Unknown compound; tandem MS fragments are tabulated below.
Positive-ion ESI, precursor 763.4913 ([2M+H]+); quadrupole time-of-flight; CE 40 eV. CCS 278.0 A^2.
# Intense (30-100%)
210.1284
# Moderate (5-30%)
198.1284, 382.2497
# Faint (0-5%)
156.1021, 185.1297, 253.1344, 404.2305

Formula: C23H31N3O2
Smiles: CCN(c1ccccc1)c1ccc(CNC(=O)N2CC(C)C(C)(CO)C2)cc1
